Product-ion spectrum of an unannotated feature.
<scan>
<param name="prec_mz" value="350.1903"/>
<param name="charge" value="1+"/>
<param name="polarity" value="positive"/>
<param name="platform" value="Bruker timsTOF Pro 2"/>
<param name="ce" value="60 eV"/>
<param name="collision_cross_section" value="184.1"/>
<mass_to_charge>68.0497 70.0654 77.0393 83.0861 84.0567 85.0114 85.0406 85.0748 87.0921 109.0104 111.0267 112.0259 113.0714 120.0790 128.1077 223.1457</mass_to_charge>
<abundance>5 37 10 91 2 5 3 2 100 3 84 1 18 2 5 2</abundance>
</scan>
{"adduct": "[M+H]+", "formula": "C18H27N3O2S", "smiles": "C1CN(C(=O)C2CCCCC2)CC1NC(=O)NCCc1cccs1"}
